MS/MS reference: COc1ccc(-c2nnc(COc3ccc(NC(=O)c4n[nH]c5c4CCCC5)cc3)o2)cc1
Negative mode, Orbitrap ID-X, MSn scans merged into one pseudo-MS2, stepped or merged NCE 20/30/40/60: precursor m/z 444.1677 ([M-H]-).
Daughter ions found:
41.9983:164 90.0349:48 91.0302:101 107.0377:521 118.0299:230 121.0771:38 134.0248:35 145.0407:30 148.0643:29 212.0954:33 255.1012:999 293.1046:32
